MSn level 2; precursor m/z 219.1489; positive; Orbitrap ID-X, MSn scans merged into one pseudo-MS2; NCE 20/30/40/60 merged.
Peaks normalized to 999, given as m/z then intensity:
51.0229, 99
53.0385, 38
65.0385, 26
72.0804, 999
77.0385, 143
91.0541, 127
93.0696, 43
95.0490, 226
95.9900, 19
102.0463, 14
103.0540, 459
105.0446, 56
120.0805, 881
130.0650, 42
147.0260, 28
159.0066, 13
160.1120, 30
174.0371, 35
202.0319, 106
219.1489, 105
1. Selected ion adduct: [M+H]+
2. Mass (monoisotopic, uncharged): 218.1419
3. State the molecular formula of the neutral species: C13H18N2O
4. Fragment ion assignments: 120.0805 C8H10N+; 105.0446 C6H5N2+; 103.0540 C8H7+; 95.0490 C6H7O+; 91.0541 C7H7+; 77.0385 C6H5+; 72.0804 C4H10N+; 51.0229 C4H3+
5. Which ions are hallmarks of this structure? 120.0805 = phenylalanine immonium, 91.0541 = benzyl/tropylium, 77.0385 = phenyl
6. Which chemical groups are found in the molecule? lactam; secondary amine; benzene ring
7. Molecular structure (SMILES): CN1C(=O)C(Cc2ccccc2)NC1(C)C
